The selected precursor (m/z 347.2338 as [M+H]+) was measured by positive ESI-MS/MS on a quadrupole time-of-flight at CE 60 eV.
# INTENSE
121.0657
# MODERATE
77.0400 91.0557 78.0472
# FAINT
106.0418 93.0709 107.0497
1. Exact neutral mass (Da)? 346.2256
2. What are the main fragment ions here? 121.0657 C8H9O+, 91.0557 C7H7+, 77.0400 C6H5+
3. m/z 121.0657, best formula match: C8H9O+
4. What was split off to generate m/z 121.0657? C12H22N2O2
5. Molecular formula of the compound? C20H30N2O3
6. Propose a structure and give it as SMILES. COc1ccc(CN2CCCN(C(=O)C3CCOC(C)C3)CC2)cc1
